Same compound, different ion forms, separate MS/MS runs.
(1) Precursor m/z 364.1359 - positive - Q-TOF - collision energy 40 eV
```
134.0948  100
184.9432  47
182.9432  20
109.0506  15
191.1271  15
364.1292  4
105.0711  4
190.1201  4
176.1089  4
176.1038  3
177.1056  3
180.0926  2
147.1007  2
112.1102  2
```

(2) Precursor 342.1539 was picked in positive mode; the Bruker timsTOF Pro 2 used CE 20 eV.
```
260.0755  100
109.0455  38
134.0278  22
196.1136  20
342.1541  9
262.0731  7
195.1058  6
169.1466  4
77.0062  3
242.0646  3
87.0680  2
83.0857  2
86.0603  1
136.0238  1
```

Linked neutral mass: 341.1467 from 364.1359 as [M+Na]+, 341.1466 from 342.1539 as [M+H]+
formula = C17H24FNO3S
fragments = from the [M+H]+ precursor, 260.0755 C11H15FNO3S+; 169.1466 C10H19NO+; 134.0278 C4H8NO2S+; 109.0455 C7H6F+; 77.0062 C2H5OS+
smiles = CC(C(=O)N(C)C1CCCCC1)S(=O)(=O)Cc1cccc(F)c1
